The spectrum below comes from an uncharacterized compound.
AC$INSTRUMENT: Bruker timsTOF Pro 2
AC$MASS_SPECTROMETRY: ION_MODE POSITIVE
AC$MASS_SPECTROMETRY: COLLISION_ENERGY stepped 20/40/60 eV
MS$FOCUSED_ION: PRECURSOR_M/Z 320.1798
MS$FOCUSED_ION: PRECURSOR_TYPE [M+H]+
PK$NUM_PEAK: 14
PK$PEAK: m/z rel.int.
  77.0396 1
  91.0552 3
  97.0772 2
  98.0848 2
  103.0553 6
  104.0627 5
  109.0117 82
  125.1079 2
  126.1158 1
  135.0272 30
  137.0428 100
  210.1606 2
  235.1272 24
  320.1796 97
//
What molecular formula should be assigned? C17H25N3OS. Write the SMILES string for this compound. N(C(=O)CN1CCN(CCSc2ccccc2)CC1)C1CC1. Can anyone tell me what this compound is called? N-cyclopropyl-2-{4-[2-(phenylsulfanyl)ethyl]piperazin-1-yl}acetamide.
